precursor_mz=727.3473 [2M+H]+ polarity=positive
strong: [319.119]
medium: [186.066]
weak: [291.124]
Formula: C20H21N5O2
Major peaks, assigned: 319.119 C18H15N4O2+; 186.066 C10H8N3O+
Inferred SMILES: CCNC(=O)c1ccc(C)c(NC(=O)c2ccc(-c3ncn(C)n3)cc2)c1
Instrument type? Bruker timsTOF Pro 2
CE: 60 eV
CCS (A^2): 273.4
